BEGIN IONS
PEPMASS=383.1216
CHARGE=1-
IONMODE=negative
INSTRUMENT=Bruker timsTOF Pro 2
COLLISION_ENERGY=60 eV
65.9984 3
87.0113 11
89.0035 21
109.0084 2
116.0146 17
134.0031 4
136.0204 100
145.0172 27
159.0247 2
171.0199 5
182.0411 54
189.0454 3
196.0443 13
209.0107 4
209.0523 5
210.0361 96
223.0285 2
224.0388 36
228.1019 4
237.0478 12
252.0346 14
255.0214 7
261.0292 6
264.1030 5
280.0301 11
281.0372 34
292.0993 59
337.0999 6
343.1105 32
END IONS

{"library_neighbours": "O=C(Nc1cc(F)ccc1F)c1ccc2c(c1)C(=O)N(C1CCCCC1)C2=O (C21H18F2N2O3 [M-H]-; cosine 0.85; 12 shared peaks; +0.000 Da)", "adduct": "[M-H]-", "formula": "C21H18F2N2O3", "rdbe": "13", "groups": "amide, imide, benzene ring, aryl fluoride", "smiles": "O=C(Nc1ccc(F)cc1F)c1ccc2c(c1)C(=O)N(C1CCCCC1)C2=O"}
